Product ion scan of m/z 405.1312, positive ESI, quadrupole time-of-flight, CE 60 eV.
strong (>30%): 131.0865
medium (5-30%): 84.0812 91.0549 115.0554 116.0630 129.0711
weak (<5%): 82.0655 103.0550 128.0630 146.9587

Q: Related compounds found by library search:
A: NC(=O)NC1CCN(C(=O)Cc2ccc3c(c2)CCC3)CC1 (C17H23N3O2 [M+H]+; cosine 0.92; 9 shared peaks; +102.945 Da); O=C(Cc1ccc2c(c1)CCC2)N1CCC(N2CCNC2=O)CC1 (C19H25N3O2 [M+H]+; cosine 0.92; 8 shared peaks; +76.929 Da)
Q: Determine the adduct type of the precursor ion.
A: [M+H]+
Q: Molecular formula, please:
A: C20H24N2O3S2
Q: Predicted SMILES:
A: O=C(Cc1ccc2c(c1)CCC2)N1CCC(NS(=O)(=O)c2cccs2)CC1
